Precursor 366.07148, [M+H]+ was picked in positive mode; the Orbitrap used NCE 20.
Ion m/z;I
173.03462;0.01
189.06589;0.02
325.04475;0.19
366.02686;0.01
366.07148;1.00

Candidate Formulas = C10H21ClFN3O4S2 (-1.1 ppm), C19H12FN3O2S (+2.1 ppm), C17H17FNO3PS (-2.4 ppm); 70 CHNOPSFCl formulas within 5 ppm
Formula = C19H12FN3O2S
Precursor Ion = C19H13FN3O2S+
Neutral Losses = C2H3N (acetonitrile) to 325.04475
Name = Afizagabar
Smiles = CC1=NN=C(c2cc3c(F)cccc3s2)c2cc3oc(=O)[nH]c3cc2C1
